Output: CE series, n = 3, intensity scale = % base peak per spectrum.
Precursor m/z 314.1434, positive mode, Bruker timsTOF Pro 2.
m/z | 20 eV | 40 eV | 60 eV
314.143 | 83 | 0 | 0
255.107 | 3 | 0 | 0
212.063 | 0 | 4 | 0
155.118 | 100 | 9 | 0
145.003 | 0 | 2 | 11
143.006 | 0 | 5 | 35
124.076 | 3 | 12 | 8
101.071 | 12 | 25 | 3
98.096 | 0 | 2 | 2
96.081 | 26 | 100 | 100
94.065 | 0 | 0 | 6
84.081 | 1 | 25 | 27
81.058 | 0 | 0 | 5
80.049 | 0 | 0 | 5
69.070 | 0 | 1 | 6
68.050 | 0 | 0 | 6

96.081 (C6H10N+) becomes the base peak at high energy, while 155.118 (C8H15N2O+) holds that role at low energy.
Which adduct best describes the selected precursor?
[M+H]+
Top-ranked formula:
C15H21ClFN3O
Suggested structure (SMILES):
CNC(=O)CN1CCC(NCc2c(F)cccc2Cl)CC1
